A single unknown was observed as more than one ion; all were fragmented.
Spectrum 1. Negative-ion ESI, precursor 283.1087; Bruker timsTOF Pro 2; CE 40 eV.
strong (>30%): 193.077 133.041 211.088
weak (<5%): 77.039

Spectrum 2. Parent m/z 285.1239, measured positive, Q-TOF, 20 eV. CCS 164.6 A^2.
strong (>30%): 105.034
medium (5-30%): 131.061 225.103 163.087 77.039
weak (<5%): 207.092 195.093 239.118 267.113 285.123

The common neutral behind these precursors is 284.1160 from 283.1087 as [M-H]-, 284.1166 from 285.1239 as [M+H]+.
Question: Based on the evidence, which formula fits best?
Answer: C16H16N2O3
Question: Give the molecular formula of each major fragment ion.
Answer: from the [M-H]- precursor, 211.088 C13H11N2O-; 193.077 C13H9N2-; 133.041 C7H5N2O-
Question: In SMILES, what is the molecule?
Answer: COCC(=O)Nc1ccccc1NC(=O)c1ccccc1
